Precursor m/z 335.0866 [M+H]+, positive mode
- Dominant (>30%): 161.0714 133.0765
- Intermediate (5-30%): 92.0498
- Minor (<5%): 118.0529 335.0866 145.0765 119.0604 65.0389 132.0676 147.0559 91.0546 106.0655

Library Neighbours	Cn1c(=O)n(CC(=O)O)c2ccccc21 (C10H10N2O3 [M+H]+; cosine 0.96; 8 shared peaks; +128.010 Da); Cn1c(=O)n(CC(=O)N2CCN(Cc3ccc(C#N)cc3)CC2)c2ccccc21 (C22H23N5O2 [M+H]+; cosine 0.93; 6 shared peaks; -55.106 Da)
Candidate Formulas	C17H19O3PS (+0.2 ppm), C16H15FN2O3S (+1.7 ppm), C13H22ClF3S2 (-3.1 ppm); 99 CHNOPSFCl formulas within 10 ppm
Formula	C16H15FN2O3S
Precursor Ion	C16H16FN2O3S+
Smiles	Cc1cc(S(=O)(=O)N2CC(=O)N(C)c3ccccc32)ccc1F
Instrument	Bruker timsTOF Pro 2
Collision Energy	20/40/60 eV combined
Ccs	170.7
